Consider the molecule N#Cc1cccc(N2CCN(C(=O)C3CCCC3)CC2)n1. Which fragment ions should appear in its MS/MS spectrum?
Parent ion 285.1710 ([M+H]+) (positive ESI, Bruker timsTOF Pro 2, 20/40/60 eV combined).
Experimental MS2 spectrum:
mass/charge Rel. Int.
=======================
69.070      589
97.066      229
103.030     80
119.062     43
120.056     29
146.072     490
172.088     72
187.098     37
189.114     999
285.171     109
